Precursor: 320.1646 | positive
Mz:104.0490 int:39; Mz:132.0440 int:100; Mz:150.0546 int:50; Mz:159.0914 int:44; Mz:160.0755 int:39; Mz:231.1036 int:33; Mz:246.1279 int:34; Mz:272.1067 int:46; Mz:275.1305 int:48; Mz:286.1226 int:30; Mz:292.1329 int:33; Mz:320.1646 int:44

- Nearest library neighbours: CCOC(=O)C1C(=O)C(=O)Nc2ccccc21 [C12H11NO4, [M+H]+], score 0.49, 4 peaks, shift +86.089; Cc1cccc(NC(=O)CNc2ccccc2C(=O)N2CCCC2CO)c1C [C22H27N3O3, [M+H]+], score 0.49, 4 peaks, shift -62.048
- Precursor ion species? [M+H]+
- Formula: C21H21NO2
- What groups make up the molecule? benzene ring; pyridine
- What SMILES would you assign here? Cc1cc(C)c(-c2c(O)c3cccc4c3n(c2=O)CCC4)c(C)c1
- Which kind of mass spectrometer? Orbitrap ID-X
- CE: 75% (normalized)
